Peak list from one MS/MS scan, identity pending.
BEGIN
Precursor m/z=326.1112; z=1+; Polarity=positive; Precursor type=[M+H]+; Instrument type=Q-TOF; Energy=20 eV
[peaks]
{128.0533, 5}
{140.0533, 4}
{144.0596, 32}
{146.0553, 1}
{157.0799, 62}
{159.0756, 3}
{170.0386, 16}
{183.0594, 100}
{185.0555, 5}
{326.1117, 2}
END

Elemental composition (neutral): C13H19N5OS2. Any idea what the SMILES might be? C(C)Cc1nnc(NC(=O)NCC(C)c2ncc(C)s2)s1.
